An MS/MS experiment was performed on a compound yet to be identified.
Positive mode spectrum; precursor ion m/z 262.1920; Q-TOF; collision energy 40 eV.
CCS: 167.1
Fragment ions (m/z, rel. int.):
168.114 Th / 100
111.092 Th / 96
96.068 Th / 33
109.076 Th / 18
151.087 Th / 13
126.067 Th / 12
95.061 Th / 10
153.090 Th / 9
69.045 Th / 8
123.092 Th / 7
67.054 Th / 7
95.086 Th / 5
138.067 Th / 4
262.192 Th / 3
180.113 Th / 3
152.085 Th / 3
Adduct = [M+H]+
Neutral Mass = 261.1841
Precursor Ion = C15H24N3O+
Fragments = 168.114 C8H14N3O+; 151.087 C8H11N2O+; 111.092 C6H11N2+; 109.076 C6H9N2+; 96.068 C5H8N2+
Formula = C15H23N3O
Rdbe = 6
Groups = amide; imidazole
Smiles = c1cnc(C(C)C)n1CC(=O)NC(C1CC1)C1CC1
